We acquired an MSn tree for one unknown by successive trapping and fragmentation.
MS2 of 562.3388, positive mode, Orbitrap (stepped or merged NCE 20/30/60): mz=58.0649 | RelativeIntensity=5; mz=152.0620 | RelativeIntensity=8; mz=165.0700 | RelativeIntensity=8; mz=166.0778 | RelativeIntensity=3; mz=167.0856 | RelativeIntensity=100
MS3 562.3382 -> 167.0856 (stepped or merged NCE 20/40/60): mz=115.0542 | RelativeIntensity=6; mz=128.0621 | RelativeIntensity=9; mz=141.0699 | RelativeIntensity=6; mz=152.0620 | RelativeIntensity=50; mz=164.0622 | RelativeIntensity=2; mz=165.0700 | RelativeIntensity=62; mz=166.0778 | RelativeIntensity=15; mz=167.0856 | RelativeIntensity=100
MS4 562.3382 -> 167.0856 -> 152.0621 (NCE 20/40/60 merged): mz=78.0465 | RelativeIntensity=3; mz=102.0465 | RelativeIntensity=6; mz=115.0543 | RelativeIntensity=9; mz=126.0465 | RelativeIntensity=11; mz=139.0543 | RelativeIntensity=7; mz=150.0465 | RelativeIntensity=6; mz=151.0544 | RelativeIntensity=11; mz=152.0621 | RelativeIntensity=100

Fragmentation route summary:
C32H44N5O4+ -(C19H33N5O4)-> C13H11+ -(CH3)-> C12H8+
1. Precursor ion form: [M+H]+
2. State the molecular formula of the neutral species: C32H43N5O4
3. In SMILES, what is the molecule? CNC(C)C(=O)NC1CN(C(=O)CC(C)C)CCC2CCC(C(=O)NC(c3ccccc3)c3ccccc3)N2C1=O
